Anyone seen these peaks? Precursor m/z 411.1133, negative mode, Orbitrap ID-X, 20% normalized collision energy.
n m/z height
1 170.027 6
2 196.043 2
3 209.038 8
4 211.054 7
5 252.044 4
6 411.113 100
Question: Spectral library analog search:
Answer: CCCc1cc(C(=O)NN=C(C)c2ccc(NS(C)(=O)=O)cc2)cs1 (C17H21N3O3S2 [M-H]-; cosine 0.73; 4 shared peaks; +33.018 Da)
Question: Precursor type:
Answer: [M-H]-
Question: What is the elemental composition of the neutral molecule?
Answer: C20H20N4O4S
Question: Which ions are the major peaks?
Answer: 252.044 C10H10N3O3S-; 211.054 C9H11N2O2S-; 209.038 C9H9N2O2S-
Question: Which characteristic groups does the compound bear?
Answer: amide, aniline nitrogen, sulfonamide, benzene ring
Question: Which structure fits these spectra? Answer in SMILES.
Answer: CC(=NNC(=O)c1c(-c2ccccc2)noc1C)c1ccc(NS(C)(=O)=O)cc1
